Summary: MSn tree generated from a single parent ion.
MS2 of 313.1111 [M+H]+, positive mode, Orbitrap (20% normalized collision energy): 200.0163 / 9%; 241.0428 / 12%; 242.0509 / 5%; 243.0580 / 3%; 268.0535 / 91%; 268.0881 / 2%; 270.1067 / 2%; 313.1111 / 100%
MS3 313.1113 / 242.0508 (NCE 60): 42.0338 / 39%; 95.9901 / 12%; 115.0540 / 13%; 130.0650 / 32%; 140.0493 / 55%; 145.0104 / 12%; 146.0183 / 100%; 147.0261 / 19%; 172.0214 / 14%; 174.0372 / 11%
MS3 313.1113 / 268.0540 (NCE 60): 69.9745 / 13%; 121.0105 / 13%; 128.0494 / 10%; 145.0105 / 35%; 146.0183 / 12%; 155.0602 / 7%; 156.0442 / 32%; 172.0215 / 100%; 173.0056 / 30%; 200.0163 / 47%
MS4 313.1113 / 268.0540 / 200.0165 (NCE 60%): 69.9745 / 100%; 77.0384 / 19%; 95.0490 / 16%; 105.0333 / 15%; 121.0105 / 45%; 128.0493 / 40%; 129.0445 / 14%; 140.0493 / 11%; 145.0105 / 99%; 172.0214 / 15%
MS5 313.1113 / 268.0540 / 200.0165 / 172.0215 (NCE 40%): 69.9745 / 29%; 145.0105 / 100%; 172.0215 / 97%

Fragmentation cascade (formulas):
C16H17N4OS+, minus C3H7N2 gives C13H10N2OS+
C16H17N4OS+, minus C2H7N gives C14H10N3OS+
What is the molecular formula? C16H16N4OS. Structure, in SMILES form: Cc1nc2sc(-c3ccccc3)cc2c(=O)n1N=CN(C)C. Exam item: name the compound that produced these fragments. N,N-dimethyl-N'-(2-methyl-4-oxo-6-phenylthieno[2,3-d]pyrimidin-3(4H)-yl)imidoformamide.
